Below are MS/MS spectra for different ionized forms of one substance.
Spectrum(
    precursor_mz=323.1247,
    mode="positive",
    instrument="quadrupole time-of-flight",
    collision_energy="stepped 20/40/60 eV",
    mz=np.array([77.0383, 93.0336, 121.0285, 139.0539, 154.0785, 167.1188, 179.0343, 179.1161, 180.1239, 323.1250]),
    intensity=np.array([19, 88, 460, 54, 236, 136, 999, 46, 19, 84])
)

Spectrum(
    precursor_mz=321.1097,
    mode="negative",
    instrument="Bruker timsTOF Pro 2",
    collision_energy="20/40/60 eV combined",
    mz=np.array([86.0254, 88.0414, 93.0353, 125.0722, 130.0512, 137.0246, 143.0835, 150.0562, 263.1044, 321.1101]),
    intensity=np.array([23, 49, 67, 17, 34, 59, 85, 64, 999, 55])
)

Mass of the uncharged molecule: 322.1174 from 323.1247 as [M+H]+; 322.1170 from 321.1097 as [M-H]-.
formula	C15H18N2O6
fragments	from the [M+H]+ precursor, 179.0343 C9H7O4+, 121.0285 C7H5O2+, 93.0336 C6H5O+
smiles	CNC(=O)C1CN(C(=O)c2ccc(OCC(=O)O)cc2)CCO1
